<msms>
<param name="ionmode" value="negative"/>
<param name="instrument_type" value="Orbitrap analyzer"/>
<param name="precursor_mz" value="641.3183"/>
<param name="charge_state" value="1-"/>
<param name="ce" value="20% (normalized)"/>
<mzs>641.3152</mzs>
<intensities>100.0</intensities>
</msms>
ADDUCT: [M-H]-
CANDIDATE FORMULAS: C32H50O13 (+0.7 ppm), C28H50Cl2F6N4O (-1.6 ppm), C37H52ClO5P (+2.3 ppm); 290 CHNOPSFCl formulas within 5 ppm
FORMULA: C32H50O13
RDBE: 8
